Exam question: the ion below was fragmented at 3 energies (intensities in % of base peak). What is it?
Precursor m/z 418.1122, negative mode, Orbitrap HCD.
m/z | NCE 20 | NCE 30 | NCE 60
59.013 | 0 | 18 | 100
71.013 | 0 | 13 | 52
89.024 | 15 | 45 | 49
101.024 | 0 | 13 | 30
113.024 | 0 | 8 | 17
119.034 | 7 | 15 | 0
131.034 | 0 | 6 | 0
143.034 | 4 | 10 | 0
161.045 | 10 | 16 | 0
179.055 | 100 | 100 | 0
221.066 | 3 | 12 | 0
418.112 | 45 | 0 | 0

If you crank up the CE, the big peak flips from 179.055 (C6H11O6-) to 59.013 (C2H3O2-).
ADDUCT: [M+Cl]-
FRAGMENTS: 221.066 C8H13O7-; 179.055 C6H11O6-; 161.045 C6H9O5-; 143.034 C6H7O4-; 119.034 C4H7O4-; 113.024 C5H5O3-; 101.024 C4H5O3-; 89.024 C3H5O3-
FORMULA: C14H25NO11
CLASS: Organic oxygen compounds / Organooxygen compounds
SMILES: CC(=O)NC1C(O)OC(CO)C(OC2OC(CO)C(O)C(O)C2O)C1O
NAME: N-acetyllactosamine
